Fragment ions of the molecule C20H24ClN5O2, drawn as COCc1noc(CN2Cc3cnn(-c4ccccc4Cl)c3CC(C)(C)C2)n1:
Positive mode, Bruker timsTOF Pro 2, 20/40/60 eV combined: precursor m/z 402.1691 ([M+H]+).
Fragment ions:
288.128:999[C16H19ClN3+] 245.085:617[C14H14ClN2+] 170.084:189[C11H10N2+] 402.170:155[C20H25ClN5O2+] 205.053:98[C11H10ClN2+] 209.108:67[C14H13N2+] 143.073:56 210.115:56[C14H14N2+]
Collision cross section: 196.1
